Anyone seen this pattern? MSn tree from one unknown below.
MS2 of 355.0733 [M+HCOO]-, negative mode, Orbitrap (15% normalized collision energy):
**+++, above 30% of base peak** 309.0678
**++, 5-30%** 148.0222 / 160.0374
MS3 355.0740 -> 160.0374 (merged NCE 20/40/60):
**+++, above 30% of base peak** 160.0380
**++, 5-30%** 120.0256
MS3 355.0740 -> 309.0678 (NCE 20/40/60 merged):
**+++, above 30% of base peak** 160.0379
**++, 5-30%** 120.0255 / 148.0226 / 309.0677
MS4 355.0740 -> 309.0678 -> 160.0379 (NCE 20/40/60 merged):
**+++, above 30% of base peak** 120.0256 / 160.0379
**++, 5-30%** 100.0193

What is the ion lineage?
C16H14F3N2O2S- -(C9H9NO2S)-> C7H5F3N-
C16H14F3N2O2S- -(CH2O2)-> C15H12F3N2S- -(C8H7NS)-> C7H5F3N-
Which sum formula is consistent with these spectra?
C15H13F3N2S
Identify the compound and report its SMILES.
FC(F)(F)c1cccc(NC(=S)NCc2ccccc2)c1
